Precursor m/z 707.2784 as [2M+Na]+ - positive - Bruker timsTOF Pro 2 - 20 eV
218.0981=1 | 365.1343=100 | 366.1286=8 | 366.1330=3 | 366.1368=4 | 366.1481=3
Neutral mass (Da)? 342.1440. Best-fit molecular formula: C16H18N6O3. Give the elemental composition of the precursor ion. C32H36N12NaO6+.
